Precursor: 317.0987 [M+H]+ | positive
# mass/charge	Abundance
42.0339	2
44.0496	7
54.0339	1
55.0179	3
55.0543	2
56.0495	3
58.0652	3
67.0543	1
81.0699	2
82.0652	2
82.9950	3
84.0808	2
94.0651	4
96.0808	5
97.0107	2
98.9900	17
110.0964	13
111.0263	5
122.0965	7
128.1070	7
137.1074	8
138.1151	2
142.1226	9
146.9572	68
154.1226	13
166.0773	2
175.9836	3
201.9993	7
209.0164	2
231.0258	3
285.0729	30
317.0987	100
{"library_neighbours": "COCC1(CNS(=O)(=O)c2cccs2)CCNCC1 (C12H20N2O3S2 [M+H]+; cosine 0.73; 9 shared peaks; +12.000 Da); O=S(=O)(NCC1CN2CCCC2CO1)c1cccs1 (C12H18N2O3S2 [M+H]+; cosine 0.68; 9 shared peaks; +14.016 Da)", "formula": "C13H20N2O3S2", "fragments": "285.0729 C12H17N2O2S2+, 154.1226 C9H16NO+, 146.9572 C4H3O2S2+, 142.1226 C8H16NO+, 110.0964 C7H12N+", "rdbe": "5", "smiles": "COC1CCN(C2CN(S(=O)(=O)c3cccs3)C2)CC1", "instrument": "Orbitrap ID-X, MSn scans merged into one pseudo-MS2", "collision_energy": "NCE 20/30/40/45/60 merged"}
